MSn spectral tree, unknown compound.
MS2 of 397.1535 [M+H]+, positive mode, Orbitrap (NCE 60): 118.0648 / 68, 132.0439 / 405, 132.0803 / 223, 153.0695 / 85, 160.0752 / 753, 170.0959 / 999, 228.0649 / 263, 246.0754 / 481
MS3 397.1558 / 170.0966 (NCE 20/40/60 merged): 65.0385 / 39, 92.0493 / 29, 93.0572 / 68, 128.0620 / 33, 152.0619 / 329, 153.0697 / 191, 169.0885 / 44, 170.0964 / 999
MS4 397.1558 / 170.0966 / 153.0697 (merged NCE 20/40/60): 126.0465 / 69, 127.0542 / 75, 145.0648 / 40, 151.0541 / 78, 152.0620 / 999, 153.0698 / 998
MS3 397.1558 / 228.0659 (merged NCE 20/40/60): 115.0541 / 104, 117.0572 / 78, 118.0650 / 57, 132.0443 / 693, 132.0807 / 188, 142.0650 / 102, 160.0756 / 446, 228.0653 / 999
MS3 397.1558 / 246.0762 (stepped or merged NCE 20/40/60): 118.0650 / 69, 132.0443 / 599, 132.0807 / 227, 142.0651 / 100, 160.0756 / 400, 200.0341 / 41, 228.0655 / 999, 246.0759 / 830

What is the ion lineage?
C25H21N2O3+, minus C13H9NO3 gives C12H12N+, minus H3N gives C12H9+
C25H21N2O3+, minus C12H11N gives C13H10NO3+
formula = C25H20N2O3
smiles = O=C(Nc1ccccc1-c1ccccc1)c1c(O)c2cccc3c2n(c1=O)CCC3
